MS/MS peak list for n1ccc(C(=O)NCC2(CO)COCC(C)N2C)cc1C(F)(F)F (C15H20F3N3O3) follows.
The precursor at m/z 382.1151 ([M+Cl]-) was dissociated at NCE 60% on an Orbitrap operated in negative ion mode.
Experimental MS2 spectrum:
strong (>30%): 41.9981 [CNO-] 57.0340 [C3H5O-] 142.0869 [C7H12NO2-] 146.0217 [C6H3F3N-]
